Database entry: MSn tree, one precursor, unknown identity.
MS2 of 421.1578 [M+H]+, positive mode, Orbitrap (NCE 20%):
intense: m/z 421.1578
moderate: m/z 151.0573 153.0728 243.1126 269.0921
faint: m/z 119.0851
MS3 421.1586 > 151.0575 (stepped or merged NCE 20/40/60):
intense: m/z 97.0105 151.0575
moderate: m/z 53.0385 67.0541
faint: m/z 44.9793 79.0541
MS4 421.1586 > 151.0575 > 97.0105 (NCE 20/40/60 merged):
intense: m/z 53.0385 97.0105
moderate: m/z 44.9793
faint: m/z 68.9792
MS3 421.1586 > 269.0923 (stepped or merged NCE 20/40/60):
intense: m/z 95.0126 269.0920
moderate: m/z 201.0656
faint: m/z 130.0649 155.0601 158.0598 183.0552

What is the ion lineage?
C24H25N2O3S+ -(C15H14N2O3)-> C9H11S+ -(C4H6)-> C5H5S+
C24H25N2O3S+ -(C9H12S)-> C15H13N2O3+
MolecularFormula:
C24H24N2O3S
Structure, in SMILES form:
O=C(c1ccco1)N1CCc2ccc(NC(=O)C3(c4cccs4)CCCC3)cc2C1
